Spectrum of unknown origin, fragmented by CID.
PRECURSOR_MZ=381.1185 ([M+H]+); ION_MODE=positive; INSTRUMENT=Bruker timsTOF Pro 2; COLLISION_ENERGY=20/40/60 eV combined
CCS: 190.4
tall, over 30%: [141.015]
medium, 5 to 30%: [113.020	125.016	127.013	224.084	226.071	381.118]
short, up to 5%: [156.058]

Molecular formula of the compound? C19H19ClF2N2O2
Report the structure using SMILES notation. c1(CN(C)C(=O)CCCNC(=O)c2ccc(F)cc2F)cccc(Cl)c1
Proper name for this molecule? N-[(3-chlorophenyl)methyl]-4-[(2,4-difluorophenyl)formamido]-N-methylbutanamide
